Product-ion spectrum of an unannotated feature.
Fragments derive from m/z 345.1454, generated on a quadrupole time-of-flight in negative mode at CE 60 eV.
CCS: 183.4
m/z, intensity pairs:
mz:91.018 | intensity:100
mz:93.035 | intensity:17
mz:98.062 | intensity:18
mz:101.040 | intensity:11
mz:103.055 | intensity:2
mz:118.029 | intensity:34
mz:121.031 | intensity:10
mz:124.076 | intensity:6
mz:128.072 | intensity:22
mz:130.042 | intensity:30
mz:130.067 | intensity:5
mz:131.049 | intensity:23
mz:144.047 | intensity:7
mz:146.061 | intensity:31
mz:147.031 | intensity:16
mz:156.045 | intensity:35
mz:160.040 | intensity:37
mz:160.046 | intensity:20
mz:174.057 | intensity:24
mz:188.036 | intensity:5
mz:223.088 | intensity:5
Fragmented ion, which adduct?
[M-H]-
Neutral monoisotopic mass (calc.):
346.1529
Report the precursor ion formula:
C18H21N2O5-
Which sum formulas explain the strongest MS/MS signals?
160.040 C9H6NO2-, 156.045 C10H6NO-, 146.061 C9H8NO-, 118.029 C7H4NO-, 91.018 C6H3O-
Deduce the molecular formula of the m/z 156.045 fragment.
C10H6NO-
Going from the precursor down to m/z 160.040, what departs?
C9H15NO3
Formula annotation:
C18H22N2O5
Unsaturation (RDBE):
9
Substructures:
amide, lactam, alcohol, benzene ring
Inferred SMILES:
O=C(CN1CCCCC(O)C1=O)NC1(c2ccc3c(c2)OCO3)CC1
